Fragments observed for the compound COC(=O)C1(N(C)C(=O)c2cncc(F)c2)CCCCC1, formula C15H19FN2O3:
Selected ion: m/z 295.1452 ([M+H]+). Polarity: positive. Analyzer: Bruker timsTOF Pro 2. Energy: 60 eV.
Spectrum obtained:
30-100% at m/z 98.0405 [C5H5FN+].
5-30% at m/z 71.0297, 78.0344, 81.0701 [C6H9+], 96.0249 [C5H3FN+], 97.0325 [C5H4FN+], 126.0356 [C6H5FNO+], 155.0626 [C7H8FN2O+].
0-5% at m/z 79.0546 [C6H7+].
Collision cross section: 171.0
